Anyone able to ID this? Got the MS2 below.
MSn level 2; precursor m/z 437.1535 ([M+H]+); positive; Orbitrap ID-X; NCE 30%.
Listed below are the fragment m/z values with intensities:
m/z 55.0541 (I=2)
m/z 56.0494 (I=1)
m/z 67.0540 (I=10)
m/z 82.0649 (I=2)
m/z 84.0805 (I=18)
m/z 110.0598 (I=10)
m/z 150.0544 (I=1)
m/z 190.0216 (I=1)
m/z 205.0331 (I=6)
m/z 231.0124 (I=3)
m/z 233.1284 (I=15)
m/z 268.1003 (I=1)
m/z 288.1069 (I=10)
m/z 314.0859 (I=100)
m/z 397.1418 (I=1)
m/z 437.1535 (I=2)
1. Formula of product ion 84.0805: C5H10N+
2. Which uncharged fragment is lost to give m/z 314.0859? C7H9NO
3. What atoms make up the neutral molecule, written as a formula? C19H19F3N6O3
4. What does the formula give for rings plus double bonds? 12
5. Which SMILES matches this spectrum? COc1ccccc1NC(=O)N1CCC(COc2ccc3nnc(C(F)(F)F)n3n2)C1
